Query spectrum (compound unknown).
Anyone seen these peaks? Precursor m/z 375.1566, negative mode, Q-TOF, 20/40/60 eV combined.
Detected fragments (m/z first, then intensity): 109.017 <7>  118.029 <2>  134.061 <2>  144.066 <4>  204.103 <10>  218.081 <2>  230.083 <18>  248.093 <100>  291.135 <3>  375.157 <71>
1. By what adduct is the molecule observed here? [M-H]-
2. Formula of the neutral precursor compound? C19H24N2O6
3. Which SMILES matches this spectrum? COc1ccc(CN2CC(C(=O)N3CCOC(CC(=O)O)C3)CC2=O)cc1
